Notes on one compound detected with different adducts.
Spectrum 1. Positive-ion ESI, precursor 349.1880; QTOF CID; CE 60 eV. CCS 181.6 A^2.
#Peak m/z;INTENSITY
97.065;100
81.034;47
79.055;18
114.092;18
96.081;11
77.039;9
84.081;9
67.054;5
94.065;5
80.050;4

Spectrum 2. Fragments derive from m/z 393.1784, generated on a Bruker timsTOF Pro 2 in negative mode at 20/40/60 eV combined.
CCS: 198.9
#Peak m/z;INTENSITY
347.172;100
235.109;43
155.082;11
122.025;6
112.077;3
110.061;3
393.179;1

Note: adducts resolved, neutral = 348.1807 from 349.1880 as [M+H]+, 348.1802 from 393.1784 as [M+HCOO]-.
1. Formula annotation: C17H24N4O4
2. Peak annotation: from the [M+HCOO]- precursor, 347.172 C17H23N4O4-, 235.109 C12H15N2O3-, 155.082 C7H11N2O2-, 122.025 C6H4NO2-, 112.077 C6H10NO-
3. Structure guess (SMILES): CC(C)c1noc(C(NC(=O)NCc2ccoc2)C2CCOCC2)n1
4. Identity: 3-[(furan-3-yl)methyl]-1-[(oxan-4-yl)[3-(propan-2-yl)-1,2,4-oxadiazol-5-yl]methyl]urea
